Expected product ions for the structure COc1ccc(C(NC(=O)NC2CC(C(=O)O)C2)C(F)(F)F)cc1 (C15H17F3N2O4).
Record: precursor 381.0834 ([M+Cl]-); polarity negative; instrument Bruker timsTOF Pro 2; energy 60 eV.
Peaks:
{114.055, 100} (C5H8NO2-), {192.037, 7}, {195.008, 6}, {195.015, 4}, {71.015, 4} (C3H3O2-), {172.028, 4}
{149.029, 3}
